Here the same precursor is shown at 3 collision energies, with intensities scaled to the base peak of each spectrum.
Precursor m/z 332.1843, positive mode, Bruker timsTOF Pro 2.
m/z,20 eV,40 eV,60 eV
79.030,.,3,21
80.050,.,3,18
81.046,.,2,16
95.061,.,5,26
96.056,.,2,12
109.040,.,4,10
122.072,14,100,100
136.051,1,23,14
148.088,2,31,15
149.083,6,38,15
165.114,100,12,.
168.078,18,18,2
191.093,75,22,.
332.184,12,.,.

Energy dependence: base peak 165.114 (C8H13N4+) at low CE -> 122.072 (C6H8N3+) at high CE.
Adduct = [M+H]+
Fragments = 191.093 C9H11N4O+; 168.078 C7H10N3O2+; 165.114 C8H13N4+; 149.083 C7H9N4+; 148.088 C8H10N3+; 136.051 C6H6N3O+; 122.072 C6H8N3+; 96.056 C4H6N3+
Formula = C15H21N7O2
Smiles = COCCn1cc(NC(=O)N2CCN(c3ncccn3)CC2)cn1
